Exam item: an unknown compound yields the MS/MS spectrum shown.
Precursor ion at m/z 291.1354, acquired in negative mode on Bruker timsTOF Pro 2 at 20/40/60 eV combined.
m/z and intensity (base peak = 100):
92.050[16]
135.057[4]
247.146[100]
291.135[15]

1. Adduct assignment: [M-H]-
2. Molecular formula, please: C15H20N2O4
3. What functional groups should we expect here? carboxylic acid, amide, pyridine
4. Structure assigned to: 6-[(4-ethyloxan-4-yl)carbamoyl]-2-methylpyridine-3-carboxylic acid
5. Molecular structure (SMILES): CCC1(NC(=O)c2ccc(C(=O)O)c(C)n2)CCOCC1
